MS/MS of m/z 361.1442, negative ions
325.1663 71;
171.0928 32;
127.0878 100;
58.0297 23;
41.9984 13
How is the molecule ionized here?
[M+Cl]-
Candidate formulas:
C9H24FN8O2P (+1.3 ppm), C18H22N4O2 (+1.6 ppm), C16H27N2O3P (-3.5 ppm), C15H26ClF3N2 (+3.5 ppm); 16 CHNOPSFCl formulas within 5 ppm
Which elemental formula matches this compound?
C18H22N4O2
Determine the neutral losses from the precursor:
ClH (hydrogen chloride) to 325.1663
Characteristic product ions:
41.9984 = cyanate
Rings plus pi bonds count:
10
Best-matching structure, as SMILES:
C(=O)(Nc1cc(CC)nc2ccccc12)N1CCCC(C(N)=O)C1
Instrument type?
Orbitrap ID-X, MSn scans merged into one pseudo-MS2
Which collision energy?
NCE 15/20/40/60 merged
